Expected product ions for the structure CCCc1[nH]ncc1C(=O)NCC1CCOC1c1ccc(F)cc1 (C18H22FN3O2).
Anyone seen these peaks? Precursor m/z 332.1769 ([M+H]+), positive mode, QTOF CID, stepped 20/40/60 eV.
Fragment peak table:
109.041(7) 111.092(3) [C6H11N2+] 119.061(5) [C7H7N2+] 137.072(100) 146.053(4) [C10H7F+] 161.076(3) [C11H10F+] 166.098(5) 332.178(8) [C18H23FN3O2+]
Ion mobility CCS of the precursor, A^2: 180.8
